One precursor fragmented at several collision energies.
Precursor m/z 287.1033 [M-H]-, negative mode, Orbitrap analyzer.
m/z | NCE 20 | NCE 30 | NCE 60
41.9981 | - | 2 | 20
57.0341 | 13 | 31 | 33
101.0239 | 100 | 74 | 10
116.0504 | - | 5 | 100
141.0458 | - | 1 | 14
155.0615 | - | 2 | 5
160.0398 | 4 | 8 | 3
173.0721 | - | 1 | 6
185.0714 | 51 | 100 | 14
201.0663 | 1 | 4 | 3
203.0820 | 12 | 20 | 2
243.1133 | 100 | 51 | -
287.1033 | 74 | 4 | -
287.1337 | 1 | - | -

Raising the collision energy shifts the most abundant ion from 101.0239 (C4H5O3-) to 116.0504 (C8H6N-).
Which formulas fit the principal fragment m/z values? 243.1133 C14H15N2O2-; 203.0820 C11H11N2O2-; 185.0714 C11H9N2O-; 141.0458 C9H5N2-; 116.0504 C8H6N-; 101.0239 C4H5O3-; 57.0341 C3H5O-; 41.9981 CNO-. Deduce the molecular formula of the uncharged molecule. C15H16N2O4. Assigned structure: O=C(O)CC1COCCN1C(=O)c1cccc2cc[nH]c12.
